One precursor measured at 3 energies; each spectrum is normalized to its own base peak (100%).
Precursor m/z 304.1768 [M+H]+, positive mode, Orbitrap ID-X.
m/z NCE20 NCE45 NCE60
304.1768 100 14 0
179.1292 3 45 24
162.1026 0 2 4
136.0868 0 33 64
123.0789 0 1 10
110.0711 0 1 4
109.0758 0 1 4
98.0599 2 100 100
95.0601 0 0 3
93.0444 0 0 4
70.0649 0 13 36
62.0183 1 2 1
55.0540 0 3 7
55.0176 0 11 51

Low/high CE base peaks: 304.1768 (C15H22N5O2+) / 98.0599 (C5H8NO+).
Q: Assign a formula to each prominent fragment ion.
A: 179.1292 C9H15N4+, 136.0868 C7H10N3+, 98.0599 C5H8NO+, 70.0649 C4H8N+, 55.0176 C3H3O+
Q: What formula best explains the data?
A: C15H21N5O2
Q: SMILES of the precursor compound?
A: Cc1nccc(N2CCN(C(=O)C3CCCC(=O)N3)CC2)n1
